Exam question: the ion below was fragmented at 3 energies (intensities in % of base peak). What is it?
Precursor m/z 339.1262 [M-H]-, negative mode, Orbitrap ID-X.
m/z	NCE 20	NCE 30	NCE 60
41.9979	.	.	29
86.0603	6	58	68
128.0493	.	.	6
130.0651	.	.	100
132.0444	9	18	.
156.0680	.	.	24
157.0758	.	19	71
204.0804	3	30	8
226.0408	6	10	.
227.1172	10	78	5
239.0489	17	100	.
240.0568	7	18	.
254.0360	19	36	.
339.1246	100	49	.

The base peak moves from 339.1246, C20H20ClN2O-, at the lowest energy to 130.0651, C9H8N-, at the highest.
Formula	C20H21ClN2O
Smiles	CC(C)C(=O)NCC(c1ccccc1Cl)c1c[nH]c2ccccc12
Name	N-[2-(2-chlorophenyl)-2-(1H-indol-3-yl)ethyl]-2-methylpropanamide
